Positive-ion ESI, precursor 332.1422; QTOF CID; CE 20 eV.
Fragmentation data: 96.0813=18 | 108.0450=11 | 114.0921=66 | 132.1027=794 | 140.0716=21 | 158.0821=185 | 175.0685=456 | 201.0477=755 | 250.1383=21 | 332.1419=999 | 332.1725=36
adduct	[M+H]+
formula	C14H19F2N3O4
rdbe	6
smiles	N1(C(=O)Nc2cccc(OCC(F)F)n2)CC(CO)CC1CO
name	N-[6-(2,2-difluoroethoxy)pyridin-2-yl]-2,4-bis(hydroxymethyl)pyrrolidine-1-carboxamide
